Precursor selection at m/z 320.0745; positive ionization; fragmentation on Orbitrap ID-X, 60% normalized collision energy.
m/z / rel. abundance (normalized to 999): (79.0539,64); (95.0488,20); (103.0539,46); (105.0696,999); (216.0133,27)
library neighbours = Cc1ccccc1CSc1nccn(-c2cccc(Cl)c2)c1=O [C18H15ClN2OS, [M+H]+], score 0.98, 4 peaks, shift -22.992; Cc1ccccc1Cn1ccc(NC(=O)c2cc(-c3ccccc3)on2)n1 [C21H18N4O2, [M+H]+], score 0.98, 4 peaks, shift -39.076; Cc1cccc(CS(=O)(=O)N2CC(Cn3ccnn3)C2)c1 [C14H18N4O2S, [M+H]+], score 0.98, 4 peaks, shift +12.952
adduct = [M+H]+
formula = C15H18BrN3
fragments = 105.0696 C8H9+, 103.0539 C8H7+, 79.0539 C6H7+
name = 4-bromo-1-{[1-(1-phenylethyl)azetidin-3-yl]methyl}-1H-pyrazole
smiles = CC(c1ccccc1)N1CC(Cn2cc(Br)cn2)C1
